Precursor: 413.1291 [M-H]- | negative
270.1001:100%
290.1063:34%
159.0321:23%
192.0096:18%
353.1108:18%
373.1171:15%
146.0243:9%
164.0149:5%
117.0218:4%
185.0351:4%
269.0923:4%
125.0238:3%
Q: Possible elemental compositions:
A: C15H25F2N2O7P (-0.9 ppm), C21H18N8S (-2.7 ppm), C14H23N8O3PS (+3.0 ppm), C17H20F6N2O3 (-3.5 ppm); 92 CHNOPSFCl formulas within 5 ppm
Q: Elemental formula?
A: C17H20F6N2O3
Q: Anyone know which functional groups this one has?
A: amide; secondary amine; benzene ring; piperidine; trifluoromethyl
Q: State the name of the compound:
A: flecainide
Q: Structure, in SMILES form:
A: O=C(NCC1CCCCN1)c1cc(OCC(F)(F)F)ccc1OCC(F)(F)F
Q: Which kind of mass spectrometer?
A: Orbitrap ID-X, MSn scans merged into one pseudo-MS2
Q: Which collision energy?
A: stepped or merged NCE 15/20/40/60
